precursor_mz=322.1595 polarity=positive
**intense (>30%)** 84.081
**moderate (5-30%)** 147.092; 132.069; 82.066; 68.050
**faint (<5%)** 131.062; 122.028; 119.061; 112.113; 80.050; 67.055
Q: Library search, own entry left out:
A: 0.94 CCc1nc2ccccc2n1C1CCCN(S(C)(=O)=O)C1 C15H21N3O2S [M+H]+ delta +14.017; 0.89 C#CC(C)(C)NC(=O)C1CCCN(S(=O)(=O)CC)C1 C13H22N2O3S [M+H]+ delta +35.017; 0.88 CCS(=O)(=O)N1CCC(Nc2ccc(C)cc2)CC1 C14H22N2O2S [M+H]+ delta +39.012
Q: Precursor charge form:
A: [M+H]+
Q: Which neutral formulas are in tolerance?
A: C16H23N3O2S (+3.5 ppm), C15H25ClFNO3 (+4.7 ppm), C14H25FNO4P (+5.3 ppm); 33 CHNOPSFCl formulas within 10 ppm
Q: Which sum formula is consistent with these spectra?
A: C16H23N3O2S
Q: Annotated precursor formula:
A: C16H24N3O2S+
Q: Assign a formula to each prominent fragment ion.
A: 147.092 C9H11N2+; 132.069 C8H8N2+; 84.081 C5H10N+; 82.066 C5H8N+; 68.050 C4H6N+
Q: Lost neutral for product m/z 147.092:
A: C7H13NO2S
Q: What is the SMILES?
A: CCc1nc2ccccc2n1C1CCCN(S(=O)(=O)CC)C1
Q: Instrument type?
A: Bruker timsTOF Pro 2
Q: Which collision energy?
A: 60 eV
Q: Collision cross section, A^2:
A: 174.9
